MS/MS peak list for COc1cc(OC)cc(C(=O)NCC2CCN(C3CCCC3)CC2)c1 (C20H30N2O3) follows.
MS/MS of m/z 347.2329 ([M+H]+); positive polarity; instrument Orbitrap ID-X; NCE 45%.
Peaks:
strong (>30%): 98.0960 165.0545 166.1588 347.2333
medium (5-30%): 279.1709
